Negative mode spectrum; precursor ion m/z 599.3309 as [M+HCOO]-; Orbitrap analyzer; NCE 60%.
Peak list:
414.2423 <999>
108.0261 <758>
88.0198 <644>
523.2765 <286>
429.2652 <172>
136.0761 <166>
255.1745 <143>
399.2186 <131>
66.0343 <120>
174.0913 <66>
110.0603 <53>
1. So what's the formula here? C33H44F2N2O3
2. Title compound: Omaveloxolone
3. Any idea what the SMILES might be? C1=C(C#N)C(=O)C(C)(C)C2CCC3(C)C(=CC(=O)C4C5CC(C)(C)CCC5(NC(=O)C(C)(F)F)CCC43C)C12C
